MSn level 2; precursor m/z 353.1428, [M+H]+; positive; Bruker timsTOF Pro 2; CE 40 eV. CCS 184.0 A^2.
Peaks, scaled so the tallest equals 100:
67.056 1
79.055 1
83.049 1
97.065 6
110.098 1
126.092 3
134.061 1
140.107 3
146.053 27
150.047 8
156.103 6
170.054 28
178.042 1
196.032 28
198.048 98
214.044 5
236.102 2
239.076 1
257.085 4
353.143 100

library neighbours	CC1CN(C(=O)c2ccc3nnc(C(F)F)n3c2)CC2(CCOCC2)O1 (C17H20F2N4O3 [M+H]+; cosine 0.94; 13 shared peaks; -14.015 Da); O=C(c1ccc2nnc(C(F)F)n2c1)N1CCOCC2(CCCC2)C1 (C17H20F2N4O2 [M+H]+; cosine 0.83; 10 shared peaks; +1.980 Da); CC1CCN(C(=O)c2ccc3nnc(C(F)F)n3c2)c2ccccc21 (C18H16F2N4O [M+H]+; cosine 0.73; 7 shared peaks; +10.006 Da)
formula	C16H18F2N4O3
fragments	257.085 C10H11F2N4O2+, 198.048 C8H6F2N3O+, 196.032 C8H4F2N3O+, 170.054 C7H6F2N3+, 156.103 C8H14NO2+, 150.047 C7H5FN3+, 97.065 C6H9O+
smiles	O1CCN(C(=O)c2ccc3nnc(C(F)F)n3c2)CC12CCOCC2
